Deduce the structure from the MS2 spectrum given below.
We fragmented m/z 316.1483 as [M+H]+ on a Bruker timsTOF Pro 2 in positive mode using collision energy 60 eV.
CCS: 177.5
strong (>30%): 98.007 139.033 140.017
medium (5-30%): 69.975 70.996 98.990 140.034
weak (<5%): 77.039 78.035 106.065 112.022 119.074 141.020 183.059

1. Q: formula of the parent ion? C17H22N3OS+
2. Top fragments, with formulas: 140.017 C6H6NOS+; 139.033 C6H7N2S+; 98.007 C4H4NS+
3. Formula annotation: C17H21N3OS
4. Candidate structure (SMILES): c1(C2CN(C)CCN2C(=O)c2nc(C)sc2C)ccccc1
